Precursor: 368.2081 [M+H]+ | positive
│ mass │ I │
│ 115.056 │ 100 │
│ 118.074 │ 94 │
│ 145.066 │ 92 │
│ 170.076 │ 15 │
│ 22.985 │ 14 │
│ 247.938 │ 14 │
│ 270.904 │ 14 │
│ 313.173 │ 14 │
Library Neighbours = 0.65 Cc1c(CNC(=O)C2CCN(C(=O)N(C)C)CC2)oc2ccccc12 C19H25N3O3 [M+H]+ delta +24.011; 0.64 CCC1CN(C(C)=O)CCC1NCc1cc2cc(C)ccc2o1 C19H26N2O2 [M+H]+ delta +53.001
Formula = C20H25N5O2
Groups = amide, tertiary amine, benzene ring, pyrrolidine, pyrimidine
Smiles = CN(Cc1cc(=O)[nH]c(N)n1)C1CCN(C(=O)c2ccc3c(c2)CCC3)C1
Instrument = Bruker timsTOF Pro 2
Collision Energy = 60 eV
Ccs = 188.3
